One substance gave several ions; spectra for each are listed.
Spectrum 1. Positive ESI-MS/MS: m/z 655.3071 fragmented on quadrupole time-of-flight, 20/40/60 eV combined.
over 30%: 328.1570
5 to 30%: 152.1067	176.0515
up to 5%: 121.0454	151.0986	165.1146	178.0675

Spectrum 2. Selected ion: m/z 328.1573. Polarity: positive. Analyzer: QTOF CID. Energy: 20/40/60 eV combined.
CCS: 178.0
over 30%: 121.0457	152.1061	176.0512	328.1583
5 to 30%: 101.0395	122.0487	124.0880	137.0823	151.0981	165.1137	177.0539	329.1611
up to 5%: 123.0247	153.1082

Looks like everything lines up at 327.1499 from 655.3071 as [2M+H]+; 327.1500 from 328.1573 as [M+H]+ neutral.
{"formula": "C17H18FN5O", "fragments": "from the [2M+H]+ precursor, 328.1570 C17H19FN5O+", "smiles": "c1cc(-c2cnc(CN3CCn4c(CC)nnc4C3)o2)ccc1F"}
